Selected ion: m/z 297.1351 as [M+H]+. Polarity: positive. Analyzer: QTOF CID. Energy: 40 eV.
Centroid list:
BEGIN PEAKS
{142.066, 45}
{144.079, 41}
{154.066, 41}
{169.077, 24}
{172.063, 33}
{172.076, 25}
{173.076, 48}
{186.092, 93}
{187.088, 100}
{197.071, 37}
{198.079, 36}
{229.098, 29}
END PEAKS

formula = C16H16N4O2
smiles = COc1cc(CNC(=O)Cn2cccn2)c2ccccc2n1
